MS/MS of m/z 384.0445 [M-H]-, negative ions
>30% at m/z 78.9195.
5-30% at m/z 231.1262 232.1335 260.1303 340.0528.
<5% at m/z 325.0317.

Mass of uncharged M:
385.0525
Composition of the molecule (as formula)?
C16H20BrNO5
Product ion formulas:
340.0528 C15H19BrNO3-; 260.1303 C15H18NO3-; 232.1335 C14H18NO2-; 78.9195 Br-
Compound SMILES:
COc1ccc(C(NC(=O)C2OC(C)CC2C)C(=O)O)cc1Br
MS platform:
Bruker timsTOF Pro 2
Energy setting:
20 eV
Collision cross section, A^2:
185.2
